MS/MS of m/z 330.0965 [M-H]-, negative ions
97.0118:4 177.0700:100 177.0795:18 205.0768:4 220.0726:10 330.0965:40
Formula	C13H21N3O3S2
Smiles	Cc1ccsc1CNC(=O)NC1CCCN(S(C)(=O)=O)C1
Name	1-(1-methanesulfonylpiperidin-3-yl)-3-[(3-methylthiophen-2-yl)methyl]urea
Instrument	Bruker timsTOF Pro 2
Collision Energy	20 eV
Ccs	176.5
